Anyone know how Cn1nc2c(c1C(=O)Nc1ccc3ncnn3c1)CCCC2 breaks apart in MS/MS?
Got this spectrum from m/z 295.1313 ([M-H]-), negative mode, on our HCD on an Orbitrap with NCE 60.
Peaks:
41.9981 <39.4>, 65.0140 <17.0>, 66.0344 <61.5>, 77.0140 <18.8>, 82.0657 <17.3>, 91.0296 <22.5>, 92.0249 <14.7>, 106.0657 <16.0>
116.0249 <20.8>, 133.0515 <36.0>, 135.0922 <16.1>, 159.0306 <100.0>
